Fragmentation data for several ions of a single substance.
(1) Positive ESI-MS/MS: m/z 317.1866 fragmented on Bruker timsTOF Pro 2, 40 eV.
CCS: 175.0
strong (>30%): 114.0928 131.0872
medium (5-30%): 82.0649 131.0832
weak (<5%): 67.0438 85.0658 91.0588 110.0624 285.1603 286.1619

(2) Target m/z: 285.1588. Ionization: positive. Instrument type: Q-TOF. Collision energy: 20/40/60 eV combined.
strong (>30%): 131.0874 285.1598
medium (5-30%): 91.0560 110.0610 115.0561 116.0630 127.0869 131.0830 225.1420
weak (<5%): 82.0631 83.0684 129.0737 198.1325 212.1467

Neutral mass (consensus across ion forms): 316.1793 from 317.1866 as [M+H]+; 316.1777 from 285.1588 as [M+H-CH3OH]+
Formula: C18H24N2O3
Fragments: from the [M+H-CH3OH]+ precursor, 131.0874 C10H11+; 131.0830 C5H11N2O2+; 127.0869 C6H11N2O+; 116.0630 C9H8+; 91.0560 C7H7+
Name: 1-[2-(2,3-dihydro-1H-inden-5-yl)acetyl]-2-(methoxymethyl)pyrrolidine-2-carboxamide
Smiles: COCC1(C(N)=O)CCCN1C(=O)Cc1ccc2c(c1)CCC2
